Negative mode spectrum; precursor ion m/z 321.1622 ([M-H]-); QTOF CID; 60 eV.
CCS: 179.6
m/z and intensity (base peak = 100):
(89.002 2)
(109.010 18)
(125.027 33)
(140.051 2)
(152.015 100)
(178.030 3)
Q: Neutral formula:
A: C17H23FN2O3
Q: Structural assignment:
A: COc1cc(NC(=O)C2COCCN2CC2CCC2)ccc1F
Q: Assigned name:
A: 4-(cyclobutylmethyl)-N-(4-fluoro-3-methoxyphenyl)morpholine-3-carboxamide
